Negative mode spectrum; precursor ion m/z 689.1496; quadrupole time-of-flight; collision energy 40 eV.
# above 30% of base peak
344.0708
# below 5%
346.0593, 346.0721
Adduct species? [2M-H]-
Molecular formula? C16H15N3O4S
